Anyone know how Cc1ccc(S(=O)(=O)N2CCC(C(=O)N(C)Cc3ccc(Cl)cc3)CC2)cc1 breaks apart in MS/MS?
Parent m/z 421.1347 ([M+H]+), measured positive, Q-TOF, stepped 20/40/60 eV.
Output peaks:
82.065 <8> "C5H8N+"
89.039 <4> "C7H5+"
91.054 <35> "C7H7+"
98.060 <2> "C5H8NO+"
125.016 <100> "C7H6Cl+"
155.017 <27> "C7H7O2S+"
156.058 <3> "C8H11ClN+"
184.043 <13> "C8H10NO2S+"
236.075 <4> "C12H14NO2S+"
238.090 <15> "C12H16NO2S+"
266.085 <15> "C13H16NO3S+"
295.112 <30> "C14H19N2O3S+"
421.134 <21> "C21H26ClN2O3S+"
Collision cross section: 195.7
